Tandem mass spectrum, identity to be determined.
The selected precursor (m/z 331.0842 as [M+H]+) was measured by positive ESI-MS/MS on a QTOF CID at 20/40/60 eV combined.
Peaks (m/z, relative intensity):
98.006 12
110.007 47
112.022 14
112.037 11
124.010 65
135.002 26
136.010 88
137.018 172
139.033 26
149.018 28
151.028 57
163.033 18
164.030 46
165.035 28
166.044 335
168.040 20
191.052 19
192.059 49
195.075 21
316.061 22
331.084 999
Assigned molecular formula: C13H13F3N4OS. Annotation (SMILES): CN(c1ncnc2ccsc12)C1CCN(CC(F)(F)F)C1=O. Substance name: 3-[methyl({thieno[3,2-d]pyrimidin-4-yl})amino]-1-(2,2,2-trifluoroethyl)pyrrolidin-2-one.
